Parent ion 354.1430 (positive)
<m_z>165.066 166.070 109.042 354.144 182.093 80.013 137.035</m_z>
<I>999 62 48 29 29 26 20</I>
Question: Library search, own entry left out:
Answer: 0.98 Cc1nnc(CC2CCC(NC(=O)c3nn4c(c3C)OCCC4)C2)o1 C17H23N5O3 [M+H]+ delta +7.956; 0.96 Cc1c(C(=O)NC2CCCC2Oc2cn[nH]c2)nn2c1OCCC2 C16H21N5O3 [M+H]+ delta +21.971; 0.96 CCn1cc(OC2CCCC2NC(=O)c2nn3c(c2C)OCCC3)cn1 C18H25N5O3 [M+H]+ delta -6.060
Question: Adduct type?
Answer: [M+H]+
Question: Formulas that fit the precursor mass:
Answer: C17H18F3N3O2 (+1.7 ppm), C14H19N5O6 (+6.2 ppm), C9H19F4N5O5 (+9.9 ppm); 70 CHNOPSFCl formulas within 10 ppm
Question: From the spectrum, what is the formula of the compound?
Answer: C17H18F3N3O2
Question: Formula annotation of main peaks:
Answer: 165.066 C8H9N2O2+
Question: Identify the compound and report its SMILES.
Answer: Cc1c(C(=O)NC(C)(c2ccccc2)C(F)(F)F)nn2c1OCCC2
Question: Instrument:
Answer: Bruker timsTOF Pro 2
Question: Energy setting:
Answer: 20/40/60 eV combined
Question: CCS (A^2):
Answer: 178.0
